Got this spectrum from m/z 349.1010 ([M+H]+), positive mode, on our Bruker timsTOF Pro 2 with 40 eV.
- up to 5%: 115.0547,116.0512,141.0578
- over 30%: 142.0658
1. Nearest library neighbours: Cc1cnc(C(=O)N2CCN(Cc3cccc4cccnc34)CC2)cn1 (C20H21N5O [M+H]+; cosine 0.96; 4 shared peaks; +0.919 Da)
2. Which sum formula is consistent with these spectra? C20H16N2O2S
3. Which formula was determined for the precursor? C20H17N2O2S+
4. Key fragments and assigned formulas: 142.0658 C10H8N+
5. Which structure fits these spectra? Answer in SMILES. O=S(=O)(NCc1cccc2cccnc12)c1ccc2ccccc2c1
